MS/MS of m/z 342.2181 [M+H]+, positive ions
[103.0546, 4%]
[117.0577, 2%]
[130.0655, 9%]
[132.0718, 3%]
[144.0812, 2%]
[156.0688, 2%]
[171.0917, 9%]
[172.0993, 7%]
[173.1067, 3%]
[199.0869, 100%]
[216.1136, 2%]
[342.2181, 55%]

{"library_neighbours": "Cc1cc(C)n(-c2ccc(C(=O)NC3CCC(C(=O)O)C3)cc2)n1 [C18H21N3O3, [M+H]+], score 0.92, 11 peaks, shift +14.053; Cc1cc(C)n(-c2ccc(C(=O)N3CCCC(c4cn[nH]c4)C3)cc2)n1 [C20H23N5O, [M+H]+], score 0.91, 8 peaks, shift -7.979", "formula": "C20H27N3O2", "fragments": "199.0869 C12H11N2O+; 171.0917 C11H11N2+; 130.0655 C9H8N+", "rdbe": "9", "smiles": "Cc1cc(C)n(-c2ccc(C(=O)NCC3CC(C)OC(C)C3)cc2)n1", "instrument": "Bruker timsTOF Pro 2", "collision_energy": "stepped 20/40/60 eV", "ccs": "201.7"}
